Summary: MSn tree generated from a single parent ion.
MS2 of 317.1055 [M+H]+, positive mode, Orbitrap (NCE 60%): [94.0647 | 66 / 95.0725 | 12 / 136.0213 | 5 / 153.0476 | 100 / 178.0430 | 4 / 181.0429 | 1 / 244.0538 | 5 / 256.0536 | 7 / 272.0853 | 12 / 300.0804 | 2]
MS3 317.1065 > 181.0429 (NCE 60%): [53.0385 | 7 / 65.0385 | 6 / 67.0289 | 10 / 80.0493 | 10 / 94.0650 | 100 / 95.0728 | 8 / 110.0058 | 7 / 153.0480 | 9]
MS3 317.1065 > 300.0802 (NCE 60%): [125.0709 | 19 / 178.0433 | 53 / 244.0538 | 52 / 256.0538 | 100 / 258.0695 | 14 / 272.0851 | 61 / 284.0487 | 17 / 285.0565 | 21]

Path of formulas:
C15H17N4O2S+ -(C7H8N2O)-> C8H9N2OS+
C15H17N4O2S+ -(H3N)-> C15H14N3O2S+
Formula: C15H16N4O2S
Name: N-(3-cyano-4,5-dimethyl-2-furyl)-2-[(4,6-dimethyl-2-pyrimidinyl)sulfanyl]acetamide
Smiles: c1(C)oc(NC(=O)CSc2nc(C)cc(C)n2)c(C#N)c1C
